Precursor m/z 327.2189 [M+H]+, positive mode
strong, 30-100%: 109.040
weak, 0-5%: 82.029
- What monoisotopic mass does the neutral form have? 326.2107
- Give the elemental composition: C19H26N4O
- Can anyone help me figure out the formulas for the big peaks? 109.040 C5H5N2O+, 82.029 C4H4NO+
- Any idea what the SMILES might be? Cc1c(C(=O)N2Cc3ccccc3N(C)CC2C)cnn1C(C)C
- Instrument: Bruker timsTOF Pro 2
- Energy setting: 60 eV
- CCS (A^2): 178.3
